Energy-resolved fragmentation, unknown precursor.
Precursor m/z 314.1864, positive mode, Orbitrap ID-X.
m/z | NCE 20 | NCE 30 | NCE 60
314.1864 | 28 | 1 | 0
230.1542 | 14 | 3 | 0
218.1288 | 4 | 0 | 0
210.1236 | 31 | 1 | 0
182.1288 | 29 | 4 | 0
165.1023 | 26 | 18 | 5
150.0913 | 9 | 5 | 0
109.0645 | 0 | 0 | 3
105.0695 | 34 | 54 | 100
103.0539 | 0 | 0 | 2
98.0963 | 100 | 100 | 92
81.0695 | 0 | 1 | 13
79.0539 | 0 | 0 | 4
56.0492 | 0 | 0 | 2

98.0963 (C6H12N+) dominates at low energy and 105.0695 (C8H9+) at high energy.
Adduct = [M+H]+
Fragments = 230.1542 C15H20NO+, 210.1236 C10H16N3O2+, 182.1288 C9H16N3O+, 165.1023 C9H13N2O+, 105.0695 C8H9+, 98.0963 C6H12N+, 81.0695 C6H9+
Formula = C18H23N3O2
Smiles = Cc1noc(C2(NC(=O)Cc3ccccc3C)CCCCC2)n1
